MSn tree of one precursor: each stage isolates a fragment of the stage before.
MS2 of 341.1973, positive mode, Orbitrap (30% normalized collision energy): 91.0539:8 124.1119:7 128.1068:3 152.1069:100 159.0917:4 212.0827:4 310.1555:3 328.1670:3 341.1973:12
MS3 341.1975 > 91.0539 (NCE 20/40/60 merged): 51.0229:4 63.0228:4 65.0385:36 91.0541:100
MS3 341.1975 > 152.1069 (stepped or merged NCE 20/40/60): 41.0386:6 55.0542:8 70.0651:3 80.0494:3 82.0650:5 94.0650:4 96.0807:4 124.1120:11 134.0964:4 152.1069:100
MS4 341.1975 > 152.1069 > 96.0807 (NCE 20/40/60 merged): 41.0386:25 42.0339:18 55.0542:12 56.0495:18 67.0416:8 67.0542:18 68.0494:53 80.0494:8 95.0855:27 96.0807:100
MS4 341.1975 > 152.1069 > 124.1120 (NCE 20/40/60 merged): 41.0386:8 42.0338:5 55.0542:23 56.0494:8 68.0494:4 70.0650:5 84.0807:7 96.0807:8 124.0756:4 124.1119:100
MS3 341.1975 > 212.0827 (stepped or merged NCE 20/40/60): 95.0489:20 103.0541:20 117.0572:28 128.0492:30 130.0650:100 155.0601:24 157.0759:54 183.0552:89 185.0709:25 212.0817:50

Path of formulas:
C19H25N4O2+ -(C12H18N4O2)-> C7H7+
C19H25N4O2+ -(C10H11N3O)-> C9H14NO+ -(C3H4O)-> C6H10N+
C19H25N4O2+ -(C10H11N3O)-> C9H14NO+ -(CO)-> C8H14N+
C19H25N4O2+ -(C7H15NO)-> C12H10N3O+
What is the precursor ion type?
[M+H]+
Formula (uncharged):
C19H24N4O2
Resolved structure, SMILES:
c12cc(NC(=O)C3CCN(C4CC4)CC3)ccc1[nH]c(C(=O)NC)c2
